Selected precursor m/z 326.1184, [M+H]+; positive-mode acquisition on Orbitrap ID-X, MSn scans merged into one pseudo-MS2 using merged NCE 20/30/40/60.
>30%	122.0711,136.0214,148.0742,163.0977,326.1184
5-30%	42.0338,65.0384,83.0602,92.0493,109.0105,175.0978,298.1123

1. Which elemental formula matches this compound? C15H15N7S
2. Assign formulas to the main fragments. 175.0978 C9H11N4+; 163.0977 C8H11N4+; 148.0742 C7H8N4+
3. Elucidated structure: Cc1cc(NCc2cn(-c3cccs3)nn2)n2nc(C)cc2n1
